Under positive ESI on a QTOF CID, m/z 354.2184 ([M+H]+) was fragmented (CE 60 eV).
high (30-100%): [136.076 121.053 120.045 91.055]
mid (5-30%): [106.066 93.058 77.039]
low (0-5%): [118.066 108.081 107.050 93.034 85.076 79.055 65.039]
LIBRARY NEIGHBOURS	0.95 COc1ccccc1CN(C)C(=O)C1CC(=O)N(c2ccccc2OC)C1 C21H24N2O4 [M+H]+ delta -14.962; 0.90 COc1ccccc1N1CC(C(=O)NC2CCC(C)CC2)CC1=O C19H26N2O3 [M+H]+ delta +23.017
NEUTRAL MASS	353.2103
FORMULA	C21H27N3O2
DIAGNOSTIC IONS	91.055 = benzyl/tropylium; 77.039 = phenyl
SMILES	COc1ccccc1NCCC(=O)N1CCN(Cc2ccccc2)CC1
NAME	1-(4-benzylpiperazin-1-yl)-3-[(2-methoxyphenyl)amino]propan-1-one
